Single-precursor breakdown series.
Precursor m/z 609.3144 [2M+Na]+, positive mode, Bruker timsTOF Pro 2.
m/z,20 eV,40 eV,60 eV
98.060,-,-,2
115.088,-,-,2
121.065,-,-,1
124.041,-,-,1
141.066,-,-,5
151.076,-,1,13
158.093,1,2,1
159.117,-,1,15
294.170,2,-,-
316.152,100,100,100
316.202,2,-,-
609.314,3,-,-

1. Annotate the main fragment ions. 316.152 C16H23NNaO4+; 151.076 C9H11O2+
2. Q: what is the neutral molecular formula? C16H23NO4
3. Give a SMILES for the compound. COc1ccc(CNC(=O)C2CCCOC2C)c(OC)c1
